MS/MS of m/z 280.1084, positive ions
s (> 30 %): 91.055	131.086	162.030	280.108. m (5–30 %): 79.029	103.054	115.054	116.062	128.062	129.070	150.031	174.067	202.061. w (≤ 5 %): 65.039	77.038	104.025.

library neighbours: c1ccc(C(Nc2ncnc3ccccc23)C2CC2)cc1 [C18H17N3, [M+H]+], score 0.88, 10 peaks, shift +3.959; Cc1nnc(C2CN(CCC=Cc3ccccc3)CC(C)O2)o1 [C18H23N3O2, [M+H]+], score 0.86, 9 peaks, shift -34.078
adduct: [M+H-NH3]+
formula: C16H16N4O2
groups: amide, benzene ring, pyrrolidine
smiles: NC(=O)c1nccnc1C(=O)N1CCC(c2ccccc2)C1
instrument: Bruker timsTOF Pro 2
collision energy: 20/40/60 eV combined
ccs: 162.5
